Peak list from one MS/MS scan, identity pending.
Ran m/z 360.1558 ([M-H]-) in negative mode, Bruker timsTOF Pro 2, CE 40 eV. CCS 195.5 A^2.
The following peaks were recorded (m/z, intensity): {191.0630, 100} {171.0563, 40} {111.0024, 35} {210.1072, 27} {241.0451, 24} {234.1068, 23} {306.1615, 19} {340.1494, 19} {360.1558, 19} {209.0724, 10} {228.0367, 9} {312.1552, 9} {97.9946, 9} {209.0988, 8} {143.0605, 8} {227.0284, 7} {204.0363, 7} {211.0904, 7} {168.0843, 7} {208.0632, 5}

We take [M-H]-, so the intact neutral weighs 360.1558 + 1.0073 = 361.1631 Da.
Formula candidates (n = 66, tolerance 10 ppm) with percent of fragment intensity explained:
C19H24FN3OS +1.8 ppm, 100%
C17H29FNO2PS -2.7 ppm, 90%
C9H22F3N9OS +2.9 ppm, 88%
C17H26F2NO3P +3.4 ppm, 96%
C19H24FN3OS accounts for the largest share of fragment intensity and is selected (+1.8 ppm, RDBE 9).
Explained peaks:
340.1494 C19H22N3OS-, loss of hydrogen fluoride (FH)
234.1068 C12H16N3S-, loss of C7H7FO
228.0367 C12H8N2OS-, loss of C7H15FN
227.0284 C12H7N2OS-, loss of C7H16FN
210.1072 C10H16N3S-, loss of C9H7FO
111.0024 C4H3N2S-, loss of C15H20FNO
97.9946 C3H2N2S-, loss of C16H21FNO
Final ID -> N1(Cc2csc(NC(=O)CCc3ccccc3F)n2)CCC(C)CC1 | C19H24FN3OS
